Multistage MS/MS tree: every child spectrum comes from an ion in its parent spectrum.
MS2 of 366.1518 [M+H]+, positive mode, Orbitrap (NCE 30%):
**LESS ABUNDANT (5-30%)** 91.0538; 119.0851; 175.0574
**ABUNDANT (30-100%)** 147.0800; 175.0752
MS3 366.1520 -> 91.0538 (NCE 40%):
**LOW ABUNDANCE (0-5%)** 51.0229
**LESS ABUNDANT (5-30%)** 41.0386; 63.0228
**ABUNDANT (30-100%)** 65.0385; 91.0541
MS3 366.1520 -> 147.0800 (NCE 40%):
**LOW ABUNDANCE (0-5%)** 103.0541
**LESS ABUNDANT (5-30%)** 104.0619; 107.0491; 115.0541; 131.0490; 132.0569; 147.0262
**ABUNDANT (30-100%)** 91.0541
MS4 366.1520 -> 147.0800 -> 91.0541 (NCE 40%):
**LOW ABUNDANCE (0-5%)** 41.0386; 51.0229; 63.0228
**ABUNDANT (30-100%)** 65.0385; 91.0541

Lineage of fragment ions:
C22H24NO2S+ -(C15H17NO2S)-> C7H7+
C22H24NO2S+ -(C12H13NOS)-> C10H11O+ -(C3H4O)-> C7H7+
Q: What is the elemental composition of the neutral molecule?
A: C22H23NO2S
Q: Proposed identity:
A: N-[1-(1-Benzothiophen-3-yl)propan-2-yl]-1-(2-methoxyphenyl)cyclopropane-1-carboxamide
Q: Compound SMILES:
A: COc1ccccc1C1(C(=O)NC(C)Cc2csc3ccccc23)CC1
